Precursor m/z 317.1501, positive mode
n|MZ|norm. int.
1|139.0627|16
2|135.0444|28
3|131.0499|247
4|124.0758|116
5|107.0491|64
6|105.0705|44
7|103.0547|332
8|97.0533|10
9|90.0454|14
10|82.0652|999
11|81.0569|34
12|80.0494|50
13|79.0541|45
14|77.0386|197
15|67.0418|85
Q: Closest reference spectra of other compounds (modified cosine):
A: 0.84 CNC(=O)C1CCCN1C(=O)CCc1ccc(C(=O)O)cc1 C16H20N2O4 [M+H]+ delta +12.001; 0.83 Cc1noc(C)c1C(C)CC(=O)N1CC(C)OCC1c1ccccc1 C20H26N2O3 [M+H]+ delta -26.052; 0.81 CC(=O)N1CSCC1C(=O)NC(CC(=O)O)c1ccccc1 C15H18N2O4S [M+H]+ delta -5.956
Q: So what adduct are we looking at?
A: [M+H]+
Q: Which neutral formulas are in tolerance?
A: C8H22FN6O4P (+1.3 ppm), C17H20N2O4 (+1.6 ppm), C8H19F3N8S (+7.2 ppm); 46 CHNOPSFCl formulas within 10 ppm
Q: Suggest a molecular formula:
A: C17H20N2O4
Q: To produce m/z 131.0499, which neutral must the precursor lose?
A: C8H14N2O3
Q: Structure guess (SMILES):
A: Cc1noc(C)c1C(C)NC(=O)CCc1ccc(C(=O)O)cc1
Q: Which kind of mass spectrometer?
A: Bruker timsTOF Pro 2
Q: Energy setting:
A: 60 eV
Q: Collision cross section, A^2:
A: 161.6
